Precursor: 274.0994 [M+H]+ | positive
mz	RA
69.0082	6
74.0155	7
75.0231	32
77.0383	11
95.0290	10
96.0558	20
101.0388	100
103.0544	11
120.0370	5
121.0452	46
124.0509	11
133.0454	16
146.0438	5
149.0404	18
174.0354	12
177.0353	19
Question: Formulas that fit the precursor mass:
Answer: C14H12FN3O2 (+2.8 ppm), C12H17FNO3P (-3.2 ppm), C11H16ClF4N (+5.1 ppm), C17H11N3O (+7.0 ppm), C9H12F5N3O (+7.6 ppm); 26 CHNOPSFCl formulas within 10 ppm
Question: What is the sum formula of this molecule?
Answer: C14H12FN3O2
Question: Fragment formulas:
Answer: 177.0353 C10H6FO2+; 174.0354 C10H5FNO+; 149.0404 C9H6FO+; 133.0454 C9H6F+; 121.0452 C8H6F+; 103.0544 C8H7+; 101.0388 C8H5+; 96.0558 C4H6N3+
Question: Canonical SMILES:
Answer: Cc1c(C(=O)Nc2ccn(C)n2)oc2ccc(F)cc12
Question: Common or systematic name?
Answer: 5-fluoro-3-methyl-N-(1-methyl-1H-pyrazol-3-yl)-1-benzofuran-2-carboxamide
Question: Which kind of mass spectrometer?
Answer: Bruker timsTOF Pro 2
Question: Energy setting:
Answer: 60 eV
Question: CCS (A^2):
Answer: 161.3
